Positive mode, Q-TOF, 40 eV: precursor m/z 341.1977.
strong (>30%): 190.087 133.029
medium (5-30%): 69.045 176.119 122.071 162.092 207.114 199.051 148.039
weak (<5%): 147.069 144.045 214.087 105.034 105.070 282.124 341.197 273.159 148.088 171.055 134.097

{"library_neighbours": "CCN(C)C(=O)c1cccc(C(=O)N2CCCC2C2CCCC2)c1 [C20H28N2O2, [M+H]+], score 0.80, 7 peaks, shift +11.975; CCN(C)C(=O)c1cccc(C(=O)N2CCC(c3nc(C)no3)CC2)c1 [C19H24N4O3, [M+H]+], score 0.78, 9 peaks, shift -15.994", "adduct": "[M+H]+", "formula": "C19H24N4O2", "precursor_ion": "C19H25N4O2+", "diagnostic_ions": "105.034 = benzoyl", "smiles": "CCN(C)C(=O)c1cccc(C(=O)NC2CCCC2n2ccnc2)c1", "name": "N1-ethyl-N3-[2-(1H-imidazol-1-yl)cyclopentyl]-N1-methylbenzene-1,3-dicarboxamide"}
